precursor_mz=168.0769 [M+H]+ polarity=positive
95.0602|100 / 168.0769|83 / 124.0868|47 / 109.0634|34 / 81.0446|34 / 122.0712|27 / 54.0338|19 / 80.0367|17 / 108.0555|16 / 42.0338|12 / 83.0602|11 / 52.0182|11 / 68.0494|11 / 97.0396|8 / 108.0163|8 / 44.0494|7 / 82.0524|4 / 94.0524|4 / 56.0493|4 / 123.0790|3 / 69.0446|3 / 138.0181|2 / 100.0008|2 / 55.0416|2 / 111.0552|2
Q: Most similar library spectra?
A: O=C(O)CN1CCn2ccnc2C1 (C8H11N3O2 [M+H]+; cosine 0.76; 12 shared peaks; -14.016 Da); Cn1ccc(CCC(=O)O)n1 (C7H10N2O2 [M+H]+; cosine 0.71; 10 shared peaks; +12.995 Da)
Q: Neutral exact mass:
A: 167.0695
Q: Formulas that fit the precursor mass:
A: C7H9N3O2 (+0.9 ppm)
Q: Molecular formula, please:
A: C7H9N3O2
Q: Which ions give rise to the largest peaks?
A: 124.0868 C6H10N3+, 122.0712 C6H8N3+, 109.0634 C5H7N3+, 108.0555 C5H6N3+, 81.0446 C4H5N2+, 80.0367 C4H4N2+, 54.0338 C3H4N+, 42.0338 C2H4N+
Q: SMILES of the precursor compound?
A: CN(CC(=O)O)c1cnccn1
Q: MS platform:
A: Orbitrap ID-X, MSn scans merged into one pseudo-MS2
Q: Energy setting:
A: stepped or merged NCE 20/30/40/60
